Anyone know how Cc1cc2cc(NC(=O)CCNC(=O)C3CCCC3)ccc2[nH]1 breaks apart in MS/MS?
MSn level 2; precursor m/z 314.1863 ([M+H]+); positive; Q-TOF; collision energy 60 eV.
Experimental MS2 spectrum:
69.070   1.00; 77.038   0.04; 81.070   0.08; 97.065   0.16; 98.096   0.07; 103.054   0.21; 104.050   0.03; 114.091   0.13; 118.066   0.15; 120.082   0.03; 130.065   0.70; 132.069   0.71; 144.081   0.04; 145.077   0.31; 146.084   0.17; 147.092   0.58; 158.085   0.03; 159.091   0.11; 171.090   0.03; 183.093   0.05
Ion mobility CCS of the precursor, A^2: 185.6
